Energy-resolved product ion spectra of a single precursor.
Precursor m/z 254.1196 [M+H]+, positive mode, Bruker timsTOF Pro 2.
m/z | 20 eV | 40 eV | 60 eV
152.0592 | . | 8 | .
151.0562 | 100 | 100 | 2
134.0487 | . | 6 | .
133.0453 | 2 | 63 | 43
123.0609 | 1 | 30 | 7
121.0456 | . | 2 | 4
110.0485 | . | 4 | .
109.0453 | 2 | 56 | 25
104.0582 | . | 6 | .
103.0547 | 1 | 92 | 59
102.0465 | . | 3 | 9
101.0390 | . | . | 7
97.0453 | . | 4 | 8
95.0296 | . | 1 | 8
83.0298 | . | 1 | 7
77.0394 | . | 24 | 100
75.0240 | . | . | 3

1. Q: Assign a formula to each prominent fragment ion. 151.0562 C9H8FO+, 133.0453 C9H6F+, 123.0609 C8H8F+, 109.0453 C7H6F+, 103.0547 C8H7+
2. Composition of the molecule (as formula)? C13H16FNO3
3. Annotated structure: CC(CC(=O)O)NC(=O)c1cc(F)ccc1CC
